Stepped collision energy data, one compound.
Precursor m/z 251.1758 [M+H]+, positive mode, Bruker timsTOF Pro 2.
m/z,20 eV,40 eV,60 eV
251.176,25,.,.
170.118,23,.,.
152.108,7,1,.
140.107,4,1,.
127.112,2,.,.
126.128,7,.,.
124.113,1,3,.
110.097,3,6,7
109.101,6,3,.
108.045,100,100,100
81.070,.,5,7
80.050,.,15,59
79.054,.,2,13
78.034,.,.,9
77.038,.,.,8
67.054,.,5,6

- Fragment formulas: 170.118 C9H16NO2+, 108.045 C6H6NO+, 80.050 C5H6N+, 79.054 C6H7+
- Formula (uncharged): C14H22N2O2
- What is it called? 2-[1-(1-methyl-1H-pyrrole-2-carbonyl)piperidin-4-yl]propan-1-ol
- Structure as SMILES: CC(CO)C1CCN(C(=O)c2cccn2C)CC1
